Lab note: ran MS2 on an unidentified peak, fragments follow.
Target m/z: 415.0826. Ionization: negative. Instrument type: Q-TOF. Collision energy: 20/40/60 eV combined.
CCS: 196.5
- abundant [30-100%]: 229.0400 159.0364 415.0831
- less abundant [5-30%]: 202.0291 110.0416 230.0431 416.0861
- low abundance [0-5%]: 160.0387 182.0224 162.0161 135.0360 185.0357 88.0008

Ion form [M-H]-; neutral M computed as 415.0826 + 1.0073 = 416.0899.
Mass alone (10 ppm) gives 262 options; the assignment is C20H12F4N4O2, error +0.6 ppm, RDBE 15.
Explaining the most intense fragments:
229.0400 C10H5F4N2-, loss of C10H6N2O2
159.0364 C9H4FN2-, loss of C11H7F3N2O2
Fragment-to-structure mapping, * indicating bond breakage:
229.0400 *c1cnn(-c2ccc(F)cc2)c1C(F)(F)F
159.0364 *c1cnn(-c2ccc(F)cc2)c1*
The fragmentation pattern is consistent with O=C(Nc1ccc(-c2cnco2)cc1)c1cnn(-c2ccc(F)cc2)c1C(F)(F)F, formula C20H12F4N4O2.
